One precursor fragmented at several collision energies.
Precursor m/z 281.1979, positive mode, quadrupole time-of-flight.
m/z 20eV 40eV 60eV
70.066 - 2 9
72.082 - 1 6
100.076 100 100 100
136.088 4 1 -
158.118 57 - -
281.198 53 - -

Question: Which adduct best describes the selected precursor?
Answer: [M+H]+
Question: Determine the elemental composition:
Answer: C14H24N4O2
Question: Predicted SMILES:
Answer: COCCC1COCCN1Cc1nnc(C2CC2)n1C
